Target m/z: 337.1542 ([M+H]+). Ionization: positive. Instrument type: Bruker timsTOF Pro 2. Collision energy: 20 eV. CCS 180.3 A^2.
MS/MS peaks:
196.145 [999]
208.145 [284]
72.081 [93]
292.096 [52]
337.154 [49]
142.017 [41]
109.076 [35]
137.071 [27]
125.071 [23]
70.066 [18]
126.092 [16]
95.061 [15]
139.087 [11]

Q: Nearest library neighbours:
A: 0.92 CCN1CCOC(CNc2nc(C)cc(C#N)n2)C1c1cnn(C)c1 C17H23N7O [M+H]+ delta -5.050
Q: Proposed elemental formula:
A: C15H21ClN6O
Q: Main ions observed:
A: 208.145 C11H18N3O+; 196.145 C10H18N3O+; 72.081 C4H10N+
Q: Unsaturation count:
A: 8
Q: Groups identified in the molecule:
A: tertiary amine, morpholine, pyrazole, pyrimidine, aryl chloride
Q: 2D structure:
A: CCN1CCOC(CNc2ncc(Cl)cn2)C1c1cnn(C)c1
Q: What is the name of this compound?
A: 5-chloro-N-{[(2S,3S)-4-ethyl-3-(1-methyl-1H-pyrazol-4-yl)morpholin-2-yl]methyl}pyrimidin-2-amine
